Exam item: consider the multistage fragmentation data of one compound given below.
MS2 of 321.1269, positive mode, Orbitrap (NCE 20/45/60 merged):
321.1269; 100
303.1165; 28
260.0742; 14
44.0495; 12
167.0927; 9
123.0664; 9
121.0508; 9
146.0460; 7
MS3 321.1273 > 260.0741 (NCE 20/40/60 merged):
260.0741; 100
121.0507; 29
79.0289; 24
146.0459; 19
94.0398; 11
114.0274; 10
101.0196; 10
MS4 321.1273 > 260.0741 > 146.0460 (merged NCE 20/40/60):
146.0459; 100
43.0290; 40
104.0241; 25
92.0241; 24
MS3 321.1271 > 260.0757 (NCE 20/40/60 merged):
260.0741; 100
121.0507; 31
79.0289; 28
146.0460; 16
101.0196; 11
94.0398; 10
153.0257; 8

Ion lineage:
C14H15F2N6O+ -(C2H7NO)-> C12H8F2N5+ -(C6H4F2)-> C6H4N5+
Adduct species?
[M+H]+
Based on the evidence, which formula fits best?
C14H14F2N6O
Assigned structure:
Cn1ncc2c(NCCO)nc(Nc3ccc(F)c(F)c3)nc21
Which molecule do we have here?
2-((6-((3,4-difluorophenyl)amino)-1-methyl-1H-pyrazolo[3,4-d]pyrimidin-4-yl)amino)ethanol
